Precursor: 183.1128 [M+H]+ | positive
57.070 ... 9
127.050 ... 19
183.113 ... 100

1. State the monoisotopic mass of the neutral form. 182.1055
2. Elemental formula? C9H14N2O2
3. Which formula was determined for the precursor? C9H15N2O2+
4. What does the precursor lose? C4H8 (butene) to 127.050
5. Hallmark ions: 57.070 = butyl cation
6. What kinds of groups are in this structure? carboxylic acid, pyrazole
7. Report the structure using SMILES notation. Cn1nc(C(C)(C)C)cc1C(=O)O
8. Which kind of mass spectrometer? Orbitrap ID-X
9. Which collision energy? NCE 20%
